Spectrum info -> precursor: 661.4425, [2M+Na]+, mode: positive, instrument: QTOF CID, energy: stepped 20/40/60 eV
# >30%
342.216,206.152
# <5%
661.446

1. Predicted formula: C18H29N3O2
2. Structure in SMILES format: CC1CCC(O)C(C2CCCN2C(=O)NCc2cccn2C)C1
